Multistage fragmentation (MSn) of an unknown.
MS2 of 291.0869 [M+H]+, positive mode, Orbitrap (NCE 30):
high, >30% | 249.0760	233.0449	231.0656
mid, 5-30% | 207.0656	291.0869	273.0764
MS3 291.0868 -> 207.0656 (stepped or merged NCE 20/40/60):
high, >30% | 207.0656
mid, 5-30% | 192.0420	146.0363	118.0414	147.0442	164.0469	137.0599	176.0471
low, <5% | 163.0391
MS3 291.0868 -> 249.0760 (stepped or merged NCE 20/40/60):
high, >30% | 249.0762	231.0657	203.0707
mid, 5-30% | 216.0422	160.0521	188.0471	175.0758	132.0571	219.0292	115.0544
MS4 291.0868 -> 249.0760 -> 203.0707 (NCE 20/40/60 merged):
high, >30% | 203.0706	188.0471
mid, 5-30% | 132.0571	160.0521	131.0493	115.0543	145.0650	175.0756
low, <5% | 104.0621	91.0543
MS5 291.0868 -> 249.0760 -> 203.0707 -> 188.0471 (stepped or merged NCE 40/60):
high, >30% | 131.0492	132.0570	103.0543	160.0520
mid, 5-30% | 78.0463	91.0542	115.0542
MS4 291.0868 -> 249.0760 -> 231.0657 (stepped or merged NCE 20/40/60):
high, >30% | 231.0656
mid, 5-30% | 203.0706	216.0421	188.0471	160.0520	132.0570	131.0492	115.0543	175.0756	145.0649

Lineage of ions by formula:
C15H15O6+ -(C4H4O2)-> C11H11O4+
C15H15O6+ -(C2H2O)-> C13H13O5+ -(CH2O2)-> C12H11O3+ -(CH3)-> C11H8O3+
C15H15O6+ -(C2H2O)-> C13H13O5+ -(H2O)-> C13H11O4+
{"formula": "C15H14O6", "class": "Organoheterocyclic compounds > Naphthopyrans > Naphthopyranones", "smiles": "COc1cc(O)cc2cc3c(c(O)c12)C(=O)CC(C)(O)O3", "name": "O8-Demethylfonsecin B"}
